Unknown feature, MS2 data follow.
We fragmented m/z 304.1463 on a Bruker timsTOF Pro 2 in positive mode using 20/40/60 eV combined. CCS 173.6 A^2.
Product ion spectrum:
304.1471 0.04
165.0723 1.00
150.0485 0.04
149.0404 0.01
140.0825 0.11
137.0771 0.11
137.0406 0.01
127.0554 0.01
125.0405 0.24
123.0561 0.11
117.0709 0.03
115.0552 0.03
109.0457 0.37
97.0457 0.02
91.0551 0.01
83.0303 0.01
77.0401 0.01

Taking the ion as [M+H]+, the neutral mass is 304.1463 - 1.0073 = 303.1390 Da.
27 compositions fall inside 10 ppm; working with C16H18FN3O2 (+2.4 ppm; RDBE 9).
Working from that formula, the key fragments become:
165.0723 C10H10FO+, loss of C6H9N3O
137.0771 C9H10F+, loss of C7H9N3O2
125.0405 C7H6FO+, loss of C9H13N3O
109.0457 C7H6F+, loss of C9H13N3O2; fluorobenzyl
Fragment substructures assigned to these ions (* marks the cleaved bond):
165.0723 *C1CCCOc2cc(F)ccc21
125.0405 *COc1cc(F)ccc1*
Confirmed: O=C(CCn1cccn1)NC1CCCOc2cc(F)ccc21 (C16H18FN3O2).
